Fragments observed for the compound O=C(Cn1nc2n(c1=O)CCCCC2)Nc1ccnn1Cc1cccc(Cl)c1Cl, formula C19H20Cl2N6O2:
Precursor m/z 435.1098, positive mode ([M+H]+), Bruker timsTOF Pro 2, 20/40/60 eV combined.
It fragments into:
96.0812 <10>
122.9999 <5> (C7H4Cl+)
124.0073 <2> (C7H5Cl+)
154.0978 <4> (C7H12N3O+)
158.9770 <78> (C7H5Cl2+)
166.0982 <79> (C8H12N3O+)
194.0930 <3> (C9H12N3O2+)
242.0259 <5> (C10H10Cl2N3+)
254.0253 <5> (C11H10Cl2N3+)
435.1109 <100> (C19H21Cl2N6O2+)
